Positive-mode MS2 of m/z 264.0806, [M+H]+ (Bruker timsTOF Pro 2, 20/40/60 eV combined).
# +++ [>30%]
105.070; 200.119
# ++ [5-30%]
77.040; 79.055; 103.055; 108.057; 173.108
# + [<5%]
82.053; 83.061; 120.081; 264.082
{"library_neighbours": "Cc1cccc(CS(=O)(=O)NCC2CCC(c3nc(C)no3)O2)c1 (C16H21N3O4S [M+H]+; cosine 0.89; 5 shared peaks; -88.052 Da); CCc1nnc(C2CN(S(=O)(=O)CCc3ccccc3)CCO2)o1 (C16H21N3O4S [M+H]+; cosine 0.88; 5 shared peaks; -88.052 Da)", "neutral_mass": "263.0728", "formula": "C12H13N3O2S", "fragments": "105.070 C8H9+; 103.055 C8H7+; 79.055 C6H7+; 77.040 C6H5+", "smiles": "Cc1cccc(CS(=O)(=O)Nc2cnccn2)c1"}
